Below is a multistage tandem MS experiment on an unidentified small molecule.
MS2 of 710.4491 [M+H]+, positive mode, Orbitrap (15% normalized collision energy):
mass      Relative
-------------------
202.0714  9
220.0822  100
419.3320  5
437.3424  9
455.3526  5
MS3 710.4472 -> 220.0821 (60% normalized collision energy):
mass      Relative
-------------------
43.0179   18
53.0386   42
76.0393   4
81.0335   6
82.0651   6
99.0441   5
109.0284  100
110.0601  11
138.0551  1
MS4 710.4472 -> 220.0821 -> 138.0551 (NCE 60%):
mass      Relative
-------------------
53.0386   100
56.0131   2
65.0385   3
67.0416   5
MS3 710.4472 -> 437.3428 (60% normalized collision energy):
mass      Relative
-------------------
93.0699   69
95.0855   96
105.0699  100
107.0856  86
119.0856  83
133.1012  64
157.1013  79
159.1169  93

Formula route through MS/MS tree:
C38H64NO11+ -(C30H50O5)-> C8H14NO6+ -(CH6O4)-> C7H8NO2+
C38H64NO11+ -(C8H19NO9)-> C30H45O2+
formula	C38H63NO11
class	Prenol lipids / Triterpenoids
np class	Terpenoids / Triterpenoids / Lanostane, Tirucallane and Euphane triterpenoids
name	Fasciculic acid C
smiles	CC(O)(CC(=O)NCC(=O)O)CC(=O)OC1C(O)CC2(C)C3=C(CCC2C1(C)C)C1(C)CCC(C(CO)CCC(O)C(C)(C)O)C1(C)C(O)C3
